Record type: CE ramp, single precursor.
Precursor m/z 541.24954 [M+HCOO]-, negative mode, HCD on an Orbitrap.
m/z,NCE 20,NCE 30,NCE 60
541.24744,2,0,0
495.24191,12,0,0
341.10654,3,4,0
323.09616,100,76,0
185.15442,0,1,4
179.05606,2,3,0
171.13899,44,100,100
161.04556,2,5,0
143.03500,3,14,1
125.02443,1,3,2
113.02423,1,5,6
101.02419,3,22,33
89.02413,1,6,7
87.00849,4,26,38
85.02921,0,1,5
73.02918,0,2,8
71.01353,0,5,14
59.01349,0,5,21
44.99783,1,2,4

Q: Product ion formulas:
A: 495.24191 C22H39O12-, 171.13899 C10H19O2-, 143.03500 C6H7O4-, 101.02419 C4H5O3-, 87.00849 C3H3O3-, 71.01353 C3H3O2-, 59.01349 C2H3O2-
Q: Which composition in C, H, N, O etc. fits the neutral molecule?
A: C22H40O12
Q: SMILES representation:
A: CC(C)CCCCCCC(=O)OCC1OC(OC2OC(CO)C(O)C(O)C2O)C(O)C(O)C1O
